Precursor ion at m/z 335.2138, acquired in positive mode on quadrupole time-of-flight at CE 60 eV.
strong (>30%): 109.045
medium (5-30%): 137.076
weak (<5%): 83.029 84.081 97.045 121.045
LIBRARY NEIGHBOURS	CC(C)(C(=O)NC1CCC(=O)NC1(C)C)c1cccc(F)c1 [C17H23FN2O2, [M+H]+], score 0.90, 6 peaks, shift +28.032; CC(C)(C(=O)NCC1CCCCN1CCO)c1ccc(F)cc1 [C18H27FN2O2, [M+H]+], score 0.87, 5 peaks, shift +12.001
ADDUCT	[M+H]+
CANDIDATE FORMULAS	C21H31ClO (+0.5 ppm), C16H28F2N2O3 (-0.8 ppm), C19H27FN2O2 (+2.6 ppm); 22 CHNOPSFCl formulas within 10 ppm
FORMULA	C19H27FN2O2
FRAGMENTS	137.076 C9H10F+; 109.045 C7H6F+; 97.045 C6H6F+
SMILES	CC1CN(C(=O)C(C)(C)c2ccc(F)cc2)CC1N1CCOCC1
NAME	2-(4-fluorophenyl)-2-methyl-1-[3-methyl-4-(morpholin-4-yl)pyrrolidin-1-yl]propan-1-one
